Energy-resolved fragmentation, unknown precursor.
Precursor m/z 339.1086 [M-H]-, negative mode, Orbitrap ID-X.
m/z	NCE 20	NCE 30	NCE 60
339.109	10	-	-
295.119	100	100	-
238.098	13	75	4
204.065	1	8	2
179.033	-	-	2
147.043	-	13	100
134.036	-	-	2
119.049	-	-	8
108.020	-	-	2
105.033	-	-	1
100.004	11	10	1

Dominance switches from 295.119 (C16H15N4O2-) to 147.043 (C7H5N3O-) across the collision energy range.
Fragments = 295.119 C16H15N4O2-, 238.098 C14H12N3O-, 147.043 C7H5N3O-, 100.004 C3H2NO3-
Formula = C17H16N4O4
Smiles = O=C(O)CNC(=O)c1c(=O)cc(CCc2ccccc2)n2[nH]cnc12
Name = Enarodustat
